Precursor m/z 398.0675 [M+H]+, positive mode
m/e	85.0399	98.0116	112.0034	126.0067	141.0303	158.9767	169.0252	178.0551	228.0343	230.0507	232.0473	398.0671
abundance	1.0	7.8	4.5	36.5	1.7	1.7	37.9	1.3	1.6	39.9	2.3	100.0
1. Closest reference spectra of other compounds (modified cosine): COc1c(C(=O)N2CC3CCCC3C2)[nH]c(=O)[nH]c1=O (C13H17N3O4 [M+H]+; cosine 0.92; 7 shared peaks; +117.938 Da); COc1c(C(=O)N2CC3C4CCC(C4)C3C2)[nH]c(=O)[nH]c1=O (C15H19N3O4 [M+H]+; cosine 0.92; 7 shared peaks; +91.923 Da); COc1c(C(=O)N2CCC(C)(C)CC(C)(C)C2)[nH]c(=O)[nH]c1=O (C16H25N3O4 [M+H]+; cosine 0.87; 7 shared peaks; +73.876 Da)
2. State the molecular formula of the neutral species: C17H17Cl2N3O4
3. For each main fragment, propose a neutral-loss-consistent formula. 230.0507 C11H14Cl2N+, 169.0252 C6H5N2O4+, 112.0034 C4H2NO3+
4. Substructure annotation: amide, methoxy, benzene ring, piperidine, pyrimidine, aryl chloride
5. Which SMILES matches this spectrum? COc1c(C(=O)N2CCC(c3c(Cl)cccc3Cl)CC2)[nH]c(=O)[nH]c1=O
6. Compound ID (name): 6-[4-(2,6-dichlorophenyl)piperidine-1-carbonyl]-5-methoxy-1,2,3,4-tetrahydropyrimidine-2,4-dione
7. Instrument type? Bruker timsTOF Pro 2
8. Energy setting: stepped 20/40/60 eV
9. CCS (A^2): 189.9
